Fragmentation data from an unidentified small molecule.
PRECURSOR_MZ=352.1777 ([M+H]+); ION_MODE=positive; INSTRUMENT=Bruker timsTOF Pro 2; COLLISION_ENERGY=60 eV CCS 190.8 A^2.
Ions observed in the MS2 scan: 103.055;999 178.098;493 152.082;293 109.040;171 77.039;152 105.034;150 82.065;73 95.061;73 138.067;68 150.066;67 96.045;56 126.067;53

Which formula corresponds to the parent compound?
C19H21N5O2
Which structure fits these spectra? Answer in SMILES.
COc1ccnc(N2CCN(Cc3ncc(-c4ccccc4)o3)CC2)n1
